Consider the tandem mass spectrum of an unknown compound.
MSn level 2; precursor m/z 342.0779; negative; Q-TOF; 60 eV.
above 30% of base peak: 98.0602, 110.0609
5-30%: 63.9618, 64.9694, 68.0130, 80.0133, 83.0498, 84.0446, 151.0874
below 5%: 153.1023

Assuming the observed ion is [M-H]-, M is 342.0779 + 1.0073 = 343.0852 Da.
Taking C13H17N3O6S from the 86 candidates at 10 ppm (+4.0 ppm error, RDBE 7).
Product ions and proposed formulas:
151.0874 C8H11N2O-, loss of C5H5NO5S
110.0609 C6H8NO-, loss of C7H8N2O5S
98.0602 C5H8NO-, loss of C8H8N2O5S
84.0446 C4H6NO-, loss of C9H10N2O5S
83.0498 C5H7O-, loss of C8H9N3O5S
80.0133 C4H2NO-, loss of C9H14N2O5S
68.0130 C3H2NO-, loss of C10H14N2O5S
64.9694 HO2S-, loss of C13H15N3O4
63.9618 O2S-, loss of C13H16N3O4
Structural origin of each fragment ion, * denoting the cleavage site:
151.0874 *N1CCN(C(=O)C2(*)CC2)CC1
84.0446 *Cc1ccon1
80.0133 *Cc1ccon1
68.0130 *c1ccon1
Final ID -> O=C(O)C1(C(=O)N2CCN(S(=O)(=O)Cc3ccon3)CC2)CC1 | C13H17N3O6S
